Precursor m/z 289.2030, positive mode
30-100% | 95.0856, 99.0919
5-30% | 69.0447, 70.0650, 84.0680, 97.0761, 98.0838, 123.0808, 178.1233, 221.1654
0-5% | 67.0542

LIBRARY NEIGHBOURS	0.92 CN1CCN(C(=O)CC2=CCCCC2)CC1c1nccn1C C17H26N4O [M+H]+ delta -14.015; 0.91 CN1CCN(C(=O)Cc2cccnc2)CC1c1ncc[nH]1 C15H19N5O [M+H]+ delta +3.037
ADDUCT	[M+H]+
NEUTRAL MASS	288.1950
CANDIDATE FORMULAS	C16H24N4O (+2.5 ppm), C15H29ClN2O (-3.9 ppm), C15H28O5 (+7.1 ppm), C9H21FN10 (+7.8 ppm); 9 CHNOPSFCl formulas within 10 ppm
FORMULA	C16H24N4O
PRECURSOR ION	C16H25N4O+
FRAGMENTS	221.1654 C13H21N2O+; 99.0919 C5H11N2+; 95.0856 C7H11+
SMILES	CN1CCN(C(=O)CC2=CCCCC2)CC1c1ncc[nH]1
INSTRUMENT	Bruker timsTOF Pro 2
COLLISION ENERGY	40 eV
CCS	166.5
